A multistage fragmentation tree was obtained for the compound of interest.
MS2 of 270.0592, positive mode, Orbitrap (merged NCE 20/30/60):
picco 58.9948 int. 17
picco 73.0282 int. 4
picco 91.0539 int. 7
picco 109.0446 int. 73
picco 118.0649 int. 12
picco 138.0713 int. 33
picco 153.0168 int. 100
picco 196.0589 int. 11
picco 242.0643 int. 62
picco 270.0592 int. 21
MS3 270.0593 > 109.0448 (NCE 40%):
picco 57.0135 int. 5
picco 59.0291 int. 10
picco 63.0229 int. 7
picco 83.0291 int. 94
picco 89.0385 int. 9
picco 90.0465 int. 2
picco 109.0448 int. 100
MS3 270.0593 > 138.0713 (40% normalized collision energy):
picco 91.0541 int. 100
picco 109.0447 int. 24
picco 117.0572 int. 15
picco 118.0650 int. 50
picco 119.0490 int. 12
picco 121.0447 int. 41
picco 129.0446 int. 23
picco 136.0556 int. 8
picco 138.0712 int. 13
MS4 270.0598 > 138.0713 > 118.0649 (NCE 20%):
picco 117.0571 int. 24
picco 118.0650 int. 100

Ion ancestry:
C12H13FNO3S+ -(C5H7NO3S)-> C7H6F+
C12H13FNO3S+ -(C4H4O3S)-> C8H9FN+ -(FH)-> C8H8N+
Ion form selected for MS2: [M+H]+
What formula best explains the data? C12H12FNO3S
Assigned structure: O=C(O)C1CSC(Cc2ccc(F)cc2)C(=O)N1
